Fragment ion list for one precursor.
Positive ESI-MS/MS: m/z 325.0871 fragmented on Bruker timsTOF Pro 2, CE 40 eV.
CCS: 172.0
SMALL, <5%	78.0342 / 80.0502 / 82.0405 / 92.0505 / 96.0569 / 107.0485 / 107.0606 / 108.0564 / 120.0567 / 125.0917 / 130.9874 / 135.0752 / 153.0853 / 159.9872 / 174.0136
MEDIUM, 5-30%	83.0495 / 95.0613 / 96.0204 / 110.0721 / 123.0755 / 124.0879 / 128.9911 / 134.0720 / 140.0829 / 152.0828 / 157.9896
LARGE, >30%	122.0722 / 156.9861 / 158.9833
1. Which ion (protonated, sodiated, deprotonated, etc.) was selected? [M+H]+
2. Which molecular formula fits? C14H14ClFN4O2
3. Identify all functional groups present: amide, benzene ring, aryl fluoride, aryl chloride
4. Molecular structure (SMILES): O=C(NCC1CCOC1c1ncn[nH]1)c1cccc(Cl)c1F
